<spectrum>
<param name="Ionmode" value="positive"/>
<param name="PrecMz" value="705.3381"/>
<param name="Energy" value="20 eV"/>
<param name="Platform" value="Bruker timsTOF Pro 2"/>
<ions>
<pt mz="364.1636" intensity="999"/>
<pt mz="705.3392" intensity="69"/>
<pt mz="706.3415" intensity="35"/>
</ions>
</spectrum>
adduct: [2M+Na]+
neutral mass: 341.1739
formula: C19H23N3O3
precursor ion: C38H46N6NaO6+
